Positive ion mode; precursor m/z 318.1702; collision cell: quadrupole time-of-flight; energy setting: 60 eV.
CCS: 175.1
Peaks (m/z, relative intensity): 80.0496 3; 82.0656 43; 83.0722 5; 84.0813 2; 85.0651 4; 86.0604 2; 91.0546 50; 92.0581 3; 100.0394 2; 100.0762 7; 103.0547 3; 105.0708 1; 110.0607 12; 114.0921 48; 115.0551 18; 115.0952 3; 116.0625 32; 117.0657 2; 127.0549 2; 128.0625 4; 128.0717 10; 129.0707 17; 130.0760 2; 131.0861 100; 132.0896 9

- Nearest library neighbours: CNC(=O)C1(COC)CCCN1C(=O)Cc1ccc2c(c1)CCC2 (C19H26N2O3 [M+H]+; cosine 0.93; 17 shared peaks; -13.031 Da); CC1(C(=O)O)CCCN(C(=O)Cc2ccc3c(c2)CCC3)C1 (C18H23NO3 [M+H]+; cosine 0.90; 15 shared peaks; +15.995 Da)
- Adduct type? [M+H]+
- Deduce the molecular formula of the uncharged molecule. C18H23NO4
- Formula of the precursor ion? C18H24NO4+
- Any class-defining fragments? 91.0546 = benzyl/tropylium
- Which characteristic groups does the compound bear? carboxylic acid, amide, methoxy, benzene ring, pyrrolidine
- Structure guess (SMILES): COCC1(C(=O)O)CCCN1C(=O)Cc1ccc2c(c1)CCC2
- What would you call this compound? 1-[2-(2,3-dihydro-1H-inden-5-yl)acetyl]-2-(methoxymethyl)pyrrolidine-2-carboxylic acid
